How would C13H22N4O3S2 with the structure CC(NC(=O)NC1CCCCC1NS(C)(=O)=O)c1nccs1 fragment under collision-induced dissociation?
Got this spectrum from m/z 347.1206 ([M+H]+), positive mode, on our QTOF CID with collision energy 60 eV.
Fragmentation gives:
**intense (>30%)** 112.0220 [C5H6NS+]
**moderate (5-30%)** 81.0705 [C6H9+], 86.0064 [C3H4NS+], 98.0969 [C6H12N+]
**faint (<5%)** 79.0547 [C6H7+]
